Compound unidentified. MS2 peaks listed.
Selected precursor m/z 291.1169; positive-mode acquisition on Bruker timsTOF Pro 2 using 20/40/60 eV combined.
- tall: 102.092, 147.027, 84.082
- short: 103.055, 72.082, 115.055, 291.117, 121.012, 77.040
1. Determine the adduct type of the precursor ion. [M+H]+
2. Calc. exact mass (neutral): 290.1089
3. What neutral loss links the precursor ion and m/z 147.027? C6H12N2O2
4. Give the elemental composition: C15H18N2O2S
5. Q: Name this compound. 1-[(1-benzothiophen-2-yl)methyl]-3-[1-(2-hydroxyethyl)cyclopropyl]urea
6. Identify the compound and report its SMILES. O=C(NCc1cc2ccccc2s1)NC1(CCO)CC1
